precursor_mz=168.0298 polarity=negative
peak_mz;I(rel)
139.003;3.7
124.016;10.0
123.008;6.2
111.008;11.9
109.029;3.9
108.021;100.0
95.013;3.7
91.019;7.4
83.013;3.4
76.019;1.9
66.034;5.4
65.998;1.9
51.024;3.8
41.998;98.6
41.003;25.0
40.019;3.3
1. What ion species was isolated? [M-H]-
2. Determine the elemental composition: C7H7NO4
3. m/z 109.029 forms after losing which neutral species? CHNO2
4. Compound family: Benzene and substituted derivatives / Benzoic acids and derivatives
5. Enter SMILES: O=C(NO)c1ccc(O)c(O)c1
6. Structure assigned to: Didox
7. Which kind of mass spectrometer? Orbitrap ID-X
8. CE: NCE 60
